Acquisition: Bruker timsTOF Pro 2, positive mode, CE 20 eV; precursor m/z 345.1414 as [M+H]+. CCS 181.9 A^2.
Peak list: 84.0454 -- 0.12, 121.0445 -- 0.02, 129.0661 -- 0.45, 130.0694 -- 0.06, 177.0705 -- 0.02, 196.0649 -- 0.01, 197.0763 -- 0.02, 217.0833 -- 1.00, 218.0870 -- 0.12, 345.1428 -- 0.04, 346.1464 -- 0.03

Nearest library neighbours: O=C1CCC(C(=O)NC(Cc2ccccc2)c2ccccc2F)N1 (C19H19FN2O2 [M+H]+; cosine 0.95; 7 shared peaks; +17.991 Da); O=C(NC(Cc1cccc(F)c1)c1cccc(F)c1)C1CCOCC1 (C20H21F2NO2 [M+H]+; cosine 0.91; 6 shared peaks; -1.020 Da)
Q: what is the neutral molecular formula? C19H18F2N2O2
Which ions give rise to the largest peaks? 217.0833 C14H11F2+, 129.0661 C5H9N2O2+, 84.0454 C4H6NO+
2D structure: O=C1CCC(C(=O)NC(Cc2cccc(F)c2)c2cccc(F)c2)N1
